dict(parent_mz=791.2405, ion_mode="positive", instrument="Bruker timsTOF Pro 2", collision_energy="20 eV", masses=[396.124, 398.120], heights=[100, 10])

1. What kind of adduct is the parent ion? [2M+H]+
2. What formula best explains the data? C18H17N7O2S
3. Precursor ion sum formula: C36H35N14O4S2+
